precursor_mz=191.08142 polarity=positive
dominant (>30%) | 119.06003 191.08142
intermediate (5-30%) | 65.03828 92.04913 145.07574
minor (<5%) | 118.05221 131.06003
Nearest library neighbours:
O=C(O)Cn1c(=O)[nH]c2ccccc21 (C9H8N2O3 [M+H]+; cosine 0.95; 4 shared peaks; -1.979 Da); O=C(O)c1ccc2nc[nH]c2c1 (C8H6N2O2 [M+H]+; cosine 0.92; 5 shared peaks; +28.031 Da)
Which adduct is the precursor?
[M+H]+
Which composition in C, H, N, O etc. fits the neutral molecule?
C10H10N2O2
What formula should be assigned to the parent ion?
C10H11N2O2+
Functional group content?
carboxylic acid, benzene ring, imidazole
Deduced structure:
CC(C(=O)O)n1cnc2ccccc21
MS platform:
Orbitrap ID-X
Which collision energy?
merged NCE 20/45/60
